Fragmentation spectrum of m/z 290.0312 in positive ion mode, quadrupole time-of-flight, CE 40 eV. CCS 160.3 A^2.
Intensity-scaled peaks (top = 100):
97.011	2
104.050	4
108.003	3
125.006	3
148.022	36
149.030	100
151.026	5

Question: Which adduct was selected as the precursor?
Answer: [M+H]+
Question: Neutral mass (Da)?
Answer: 289.0231
Question: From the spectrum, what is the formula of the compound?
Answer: C14H11NO2S2
Question: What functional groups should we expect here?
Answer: sulfone; benzene ring; thiazole
Question: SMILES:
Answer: O=S(=O)(Cc1nc2ccccc2s1)c1ccccc1
Question: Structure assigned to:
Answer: 2-[(benzenesulfonyl)methyl]-1,3-benzothiazole
